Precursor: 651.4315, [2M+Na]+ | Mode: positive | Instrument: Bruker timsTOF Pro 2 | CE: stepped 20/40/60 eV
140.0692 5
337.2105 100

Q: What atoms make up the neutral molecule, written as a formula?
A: C16H30N2O4
Q: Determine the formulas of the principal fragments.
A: 337.2105 C16H30N2NaO4+, 140.0692 C5H11NNaO2+
Q: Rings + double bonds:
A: 3
Q: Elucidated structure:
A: C1CN(C(=O)NCCC(OCC)C2CCCC2)C(CO)CO1
